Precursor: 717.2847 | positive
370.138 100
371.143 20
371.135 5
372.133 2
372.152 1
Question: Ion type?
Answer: [2M+Na]+
Question: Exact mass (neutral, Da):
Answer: 347.1481
Question: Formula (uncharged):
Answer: C17H21N3O5
Question: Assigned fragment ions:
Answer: 370.138 C17H21N3NaO5+
Question: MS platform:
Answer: Bruker timsTOF Pro 2
Question: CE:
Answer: 60 eV
Question: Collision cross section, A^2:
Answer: 248.5
